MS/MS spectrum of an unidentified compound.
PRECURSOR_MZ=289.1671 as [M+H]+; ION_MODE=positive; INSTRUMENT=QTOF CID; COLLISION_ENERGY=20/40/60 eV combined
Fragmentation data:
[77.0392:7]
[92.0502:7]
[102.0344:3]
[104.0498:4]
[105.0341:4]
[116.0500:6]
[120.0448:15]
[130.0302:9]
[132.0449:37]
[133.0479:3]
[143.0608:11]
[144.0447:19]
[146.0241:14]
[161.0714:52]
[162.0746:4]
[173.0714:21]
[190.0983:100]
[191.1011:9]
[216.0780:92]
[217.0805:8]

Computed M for [M+H]+: 289.1671 - 1.0073 = 288.1598
At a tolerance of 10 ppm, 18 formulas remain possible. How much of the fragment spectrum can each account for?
C7H22ClFN8O +3.2 ppm, 30%
C15H20N4O2 +4.2 ppm, 67%
C10H21ClN8 +7.1 ppm, 37%
C8H17FN10O +9.5 ppm, 53%
We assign C15H20N4O2, which fits the MS/MS peaks best (+4.2 ppm; RDBE = 8).
My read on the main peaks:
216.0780 C11H10N3O2+, loss of C4H11N
190.0983 C10H12N3O+, loss of C5H9NO
173.0714 C10H9N2O+, loss of C5H12N2O
161.0714 C9H9N2O+, loss of C6H12N2O
144.0447 C9H6NO+, loss of C6H15N3O
143.0608 C9H7N2+, loss of C6H14N2O2
130.0302 C8H4NO+, loss of C7H17N3O
Each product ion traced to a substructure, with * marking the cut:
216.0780 *C(=O)NCc1nc2ccccc2c(=O)n1C
190.0983 *NCc1nc2ccccc2c(=O)n1C
173.0714 *Cc1nc2ccccc2c(=O)n1C
161.0714 *c1nc2ccccc2c(=O)n1C
Formula C15H20N4O2 - structure Cn1c(CNC(=O)NC(C)(C)C)nc2ccccc2c1=O.
